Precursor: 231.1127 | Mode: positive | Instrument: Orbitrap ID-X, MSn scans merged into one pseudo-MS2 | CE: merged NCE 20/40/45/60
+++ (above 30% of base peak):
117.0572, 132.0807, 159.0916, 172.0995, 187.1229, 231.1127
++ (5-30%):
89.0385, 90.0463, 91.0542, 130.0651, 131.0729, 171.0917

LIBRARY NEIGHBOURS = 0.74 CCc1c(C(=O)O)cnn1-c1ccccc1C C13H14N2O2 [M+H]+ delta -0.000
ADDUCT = [M+H]+
CANDIDATE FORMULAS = C13H14N2O2 (-0.5 ppm), C5H16ClFN6O (-1.7 ppm), C8H15ClN6 (+3.3 ppm), C8H17F3N2S (-4.5 ppm); 6 CHNOPSFCl formulas within 5 ppm
FORMULA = C13H14N2O2
FRAGMENTS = 187.1229 C12H15N2+, 172.0995 C11H12N2+, 159.0916 C10H11N2+, 91.0542 C7H7+, 89.0385 C7H5+
RDBE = 8
GROUPS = carboxylic acid, benzene ring, pyrazole
SMILES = OC(=O)c1cnn(-c2cccc(C)c2)c1CC
